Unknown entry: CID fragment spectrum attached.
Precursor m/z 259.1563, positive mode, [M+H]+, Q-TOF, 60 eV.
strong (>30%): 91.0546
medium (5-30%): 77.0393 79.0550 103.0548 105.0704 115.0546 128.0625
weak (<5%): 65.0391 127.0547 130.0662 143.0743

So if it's [M+H]+, the molecule itself is 259.1563 - 1.0073 = 258.1490 Da.
Mass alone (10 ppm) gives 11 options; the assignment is C14H18N4O, error +3.7 ppm, RDBE 8.
Product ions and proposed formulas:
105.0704 C8H9+, loss of C6H10N4O
103.0548 C8H7+, loss of C6H12N4O
91.0546 C7H7+, loss of C7H12N4O; benzyl/tropylium
79.0550 C6H7+, loss of C8H12N4O
77.0393 C6H5+, loss of C8H14N4O; phenyl
Which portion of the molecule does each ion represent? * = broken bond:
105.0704 *CCc1ccccc1
103.0548 *CCc1ccccc1
91.0546 *Cc1ccccc1
79.0550 *c1ccccc1
The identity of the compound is c1(CN(C)C(C)=O)cn(CCc2ccccc2)nn1, formula C14H18N4O.
